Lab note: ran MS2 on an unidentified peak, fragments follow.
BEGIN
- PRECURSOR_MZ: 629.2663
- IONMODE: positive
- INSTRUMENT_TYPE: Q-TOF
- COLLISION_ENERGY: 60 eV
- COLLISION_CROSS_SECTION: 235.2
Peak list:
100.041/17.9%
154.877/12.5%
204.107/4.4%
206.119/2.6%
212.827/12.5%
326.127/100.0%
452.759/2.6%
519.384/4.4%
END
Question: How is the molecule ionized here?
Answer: [2M+Na]+
Question: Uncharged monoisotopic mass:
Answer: 303.1383
Question: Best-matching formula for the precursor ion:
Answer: C32H36F2N6NaO4+
Question: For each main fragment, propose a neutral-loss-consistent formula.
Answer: 326.127 C16H18FN3NaO2+
Question: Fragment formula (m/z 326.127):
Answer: C16H18FN3NaO2+
Question: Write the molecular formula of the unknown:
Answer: C16H18FN3O2
Question: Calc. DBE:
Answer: 9
Question: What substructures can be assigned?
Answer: amide; benzene ring; pyrazole; aryl fluoride
Question: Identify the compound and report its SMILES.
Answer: O=C(CCn1cccn1)NC1CCCOc2cc(F)ccc21
